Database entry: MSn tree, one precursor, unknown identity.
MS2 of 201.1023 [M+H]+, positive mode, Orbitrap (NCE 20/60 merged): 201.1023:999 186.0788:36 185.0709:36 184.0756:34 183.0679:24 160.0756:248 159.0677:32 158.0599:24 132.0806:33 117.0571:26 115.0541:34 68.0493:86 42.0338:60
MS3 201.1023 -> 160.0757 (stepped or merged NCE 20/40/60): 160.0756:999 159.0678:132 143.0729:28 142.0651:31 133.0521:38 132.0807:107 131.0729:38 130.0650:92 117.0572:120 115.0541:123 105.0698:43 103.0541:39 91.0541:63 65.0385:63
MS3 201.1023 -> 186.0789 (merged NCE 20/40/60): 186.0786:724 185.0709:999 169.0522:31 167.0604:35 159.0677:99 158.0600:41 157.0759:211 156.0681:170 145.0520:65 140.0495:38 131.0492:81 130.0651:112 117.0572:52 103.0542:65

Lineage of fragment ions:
C12H13N2O+ -(C2H3N)-> C10H10NO+
C12H13N2O+ -(CH3)-> C11H10N2O+
1. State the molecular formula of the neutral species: C12H12N2O
2. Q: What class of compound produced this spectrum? Alkaloids and derivatives > Harmala alkaloids
3. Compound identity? harmalol
4. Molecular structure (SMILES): CC1=NCCc2c1[nH]c1cc(O)ccc21
5. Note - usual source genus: Peganum
